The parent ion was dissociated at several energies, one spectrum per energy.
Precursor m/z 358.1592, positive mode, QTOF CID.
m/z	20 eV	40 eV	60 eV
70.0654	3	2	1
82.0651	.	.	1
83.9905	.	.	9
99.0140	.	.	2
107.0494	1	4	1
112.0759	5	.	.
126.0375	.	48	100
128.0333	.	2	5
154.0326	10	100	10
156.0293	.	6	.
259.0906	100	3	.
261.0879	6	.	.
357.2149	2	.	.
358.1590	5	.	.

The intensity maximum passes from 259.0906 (C14H15N2OS+) at low energy to 126.0375 (C6H8NS+) at high energy.
What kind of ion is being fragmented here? [M+H]+
Formula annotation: C19H23N3O2S
Name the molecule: N-{4-[(N-cyclopropylacetamido)methyl]phenyl}-2-propyl-1,3-thiazole-5-carboxamide
Compound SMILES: CCCc1ncc(C(=O)Nc2ccc(CN(C(C)=O)C3CC3)cc2)s1
